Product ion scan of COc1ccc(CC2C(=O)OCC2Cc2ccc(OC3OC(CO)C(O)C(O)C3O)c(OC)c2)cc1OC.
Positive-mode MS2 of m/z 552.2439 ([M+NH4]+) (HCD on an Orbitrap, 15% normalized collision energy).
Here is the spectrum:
552.2456,3
373.1644,100 "C21H25O6+"
355.1539,22 "C21H23O5+"
180.0865,3
